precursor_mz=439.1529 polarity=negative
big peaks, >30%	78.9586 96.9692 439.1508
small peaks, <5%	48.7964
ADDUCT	[M-H]-
FORMULA	C21H29O8P
CLASS	Steroids and steroid derivatives / Pregnane steroids
NAME	Prednisolone phosphate
SMILES	CC12C=CC(=O)C=C1CCC1C2C(O)CC2(C)C1CCC2(O)C(=O)COP(=O)(O)O
INSTRUMENT	Orbitrap ID-X
COLLISION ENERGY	merged NCE 20/45/60
